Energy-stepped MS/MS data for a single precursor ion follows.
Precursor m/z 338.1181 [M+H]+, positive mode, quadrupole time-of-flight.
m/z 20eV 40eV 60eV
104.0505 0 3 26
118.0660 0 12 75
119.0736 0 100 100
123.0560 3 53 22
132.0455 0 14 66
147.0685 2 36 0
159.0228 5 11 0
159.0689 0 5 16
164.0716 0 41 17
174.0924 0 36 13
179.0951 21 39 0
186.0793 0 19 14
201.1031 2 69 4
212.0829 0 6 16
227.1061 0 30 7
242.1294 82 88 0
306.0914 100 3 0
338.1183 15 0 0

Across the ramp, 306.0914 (C14H16N3O3S+) is the base peak at the low end and 119.0736 (C8H9N+) at the high end.
1. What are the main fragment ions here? 306.0914 C14H16N3O3S+, 179.0951 C10H13NO2+, 164.0716 C9H10NO2+, 159.0689 C10H9NO+, 147.0685 C9H9NO+, 132.0455 C8H6NO+, 119.0736 C8H9N+, 118.0660 C8H8N+
2. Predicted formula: C15H19N3O4S
3. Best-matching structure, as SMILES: CCc1cccc(C(=O)OC)c1NS(=O)(=O)c1cn(C)c(C)n1
